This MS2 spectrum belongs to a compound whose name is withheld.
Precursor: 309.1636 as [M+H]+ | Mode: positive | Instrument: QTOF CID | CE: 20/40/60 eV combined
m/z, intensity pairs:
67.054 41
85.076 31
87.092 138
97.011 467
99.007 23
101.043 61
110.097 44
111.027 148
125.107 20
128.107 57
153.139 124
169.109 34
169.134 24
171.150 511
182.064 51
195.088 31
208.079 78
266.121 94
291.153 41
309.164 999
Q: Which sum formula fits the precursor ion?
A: C16H25N2O2S+
Q: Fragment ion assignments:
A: 171.150 C9H19N2O+, 153.139 C9H17N2+, 111.027 C6H7S+, 97.011 C5H5S+, 87.092 C4H11N2+
Q: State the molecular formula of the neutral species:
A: C16H24N2O2S
Q: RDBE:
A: 6
Q: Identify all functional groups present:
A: amide; alcohol; tertiary amine; piperazine; thiophene
Q: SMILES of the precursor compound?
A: O=C(CCc1ccsc1)N1CCN(C2CCCC2O)CC1
